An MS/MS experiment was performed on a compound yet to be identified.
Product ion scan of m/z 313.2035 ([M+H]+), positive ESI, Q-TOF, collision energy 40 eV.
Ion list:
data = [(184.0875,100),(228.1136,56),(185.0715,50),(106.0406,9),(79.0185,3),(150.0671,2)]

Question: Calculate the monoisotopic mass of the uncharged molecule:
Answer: 312.1950
Question: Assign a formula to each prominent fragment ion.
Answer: 228.1136 C13H14N3O+, 185.0715 C11H9N2O+, 184.0875 C11H10N3+
Question: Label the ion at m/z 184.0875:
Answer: C11H10N3+
Question: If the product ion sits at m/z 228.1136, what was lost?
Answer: C5H11N
Question: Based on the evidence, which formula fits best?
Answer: C18H24N4O
Question: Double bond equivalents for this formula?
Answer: 9
Question: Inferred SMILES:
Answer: N1(C)CCN(C(=O)c2cc(Cc3ccccc3)n[nH]2)C(C)(C)C1
Question: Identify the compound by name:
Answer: 1-(3-benzyl-1H-pyrazole-5-carbonyl)-2,2,4-trimethylpiperazine
